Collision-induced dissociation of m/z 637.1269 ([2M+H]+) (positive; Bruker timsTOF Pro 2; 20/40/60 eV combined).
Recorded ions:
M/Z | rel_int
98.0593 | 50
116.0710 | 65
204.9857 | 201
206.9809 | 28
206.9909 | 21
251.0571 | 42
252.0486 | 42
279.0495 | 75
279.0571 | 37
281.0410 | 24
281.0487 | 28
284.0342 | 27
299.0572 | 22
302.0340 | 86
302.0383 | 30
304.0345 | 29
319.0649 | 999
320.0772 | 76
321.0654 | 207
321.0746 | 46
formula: C13H13ClF2N2O3
rdbe: 7
groups: amide; lactam; benzene ring; aryl chloride
smiles: O=C1CCC(NC(=O)c2cc(Cl)ccc2OC(F)F)CN1
